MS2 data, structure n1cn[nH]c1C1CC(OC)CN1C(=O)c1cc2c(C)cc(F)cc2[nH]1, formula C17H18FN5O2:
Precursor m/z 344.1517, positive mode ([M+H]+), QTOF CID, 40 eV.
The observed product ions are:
**s, > 30 %** 176.051 [C10H7FNO+],169.109
**m, 5–30 %** 137.083 [C6H9N4+],96.056,148.057 [C9H7FN+],121.046,100.077 [C5H10NO+],120.056,70.041 [C2H4N3+]
**w, ≤ 5 %** 100.039 [C4H6NO2+],68.051 [C4H6N+]
CCS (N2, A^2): 180.9
